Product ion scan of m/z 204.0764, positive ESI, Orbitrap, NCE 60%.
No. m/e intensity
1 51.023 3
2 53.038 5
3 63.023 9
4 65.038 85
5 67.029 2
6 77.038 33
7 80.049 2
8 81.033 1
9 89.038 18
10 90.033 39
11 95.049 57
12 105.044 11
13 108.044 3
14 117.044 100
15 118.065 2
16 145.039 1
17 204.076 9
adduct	[M+H]+
neutral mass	203.0695
candidate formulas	C7H13ClF3N (+1.3 ppm), C10H9N3O2 (-1.7 ppm), C5H10ClN7 (+2.5 ppm), C5H9F4N3O (+4.7 ppm)
formula	C10H9N3O2
fragments	77.038 C6H5+
smiles	Cc1nc(C(=O)O)nn1-c1ccccc1
